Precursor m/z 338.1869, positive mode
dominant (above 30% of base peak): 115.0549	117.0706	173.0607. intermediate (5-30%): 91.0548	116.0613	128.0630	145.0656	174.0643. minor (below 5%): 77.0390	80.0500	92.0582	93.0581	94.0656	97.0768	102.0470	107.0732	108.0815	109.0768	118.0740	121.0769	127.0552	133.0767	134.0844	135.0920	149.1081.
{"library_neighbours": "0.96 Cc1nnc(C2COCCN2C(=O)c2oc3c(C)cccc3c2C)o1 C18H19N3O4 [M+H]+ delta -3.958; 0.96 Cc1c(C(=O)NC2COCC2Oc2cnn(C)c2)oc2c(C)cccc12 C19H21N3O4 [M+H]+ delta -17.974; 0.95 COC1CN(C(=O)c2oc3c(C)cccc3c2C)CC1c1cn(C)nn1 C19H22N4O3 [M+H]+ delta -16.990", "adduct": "[M+H]+", "formula": "C20H23N3O2", "precursor_ion": "C20H24N3O2+", "fragments": "173.0607 C11H9O2+; 145.0656 C10H9O+; 128.0630 C10H8+; 117.0706 C9H9+; 115.0549 C9H7+", "smiles": "Cc1n[nH]c(C)c1C1CCCN1C(=O)c1oc2c(C)cccc2c1C", "instrument": "Bruker timsTOF Pro 2", "collision_energy": "60 eV", "ccs": "189.5"}
